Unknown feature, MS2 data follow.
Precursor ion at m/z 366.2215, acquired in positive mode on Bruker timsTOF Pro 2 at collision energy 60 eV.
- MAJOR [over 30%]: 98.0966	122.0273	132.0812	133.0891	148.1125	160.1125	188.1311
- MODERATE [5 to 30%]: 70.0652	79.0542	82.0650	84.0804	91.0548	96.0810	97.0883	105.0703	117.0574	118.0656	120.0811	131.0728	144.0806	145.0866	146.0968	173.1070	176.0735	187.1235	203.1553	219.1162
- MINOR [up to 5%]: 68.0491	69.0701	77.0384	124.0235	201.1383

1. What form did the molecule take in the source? [M+H]+
2. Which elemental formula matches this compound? C19H31N3O2S
3. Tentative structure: Cc1cccc(N2CCN(CC3CCCN(S(C)(=O)=O)C3)CC2)c1C
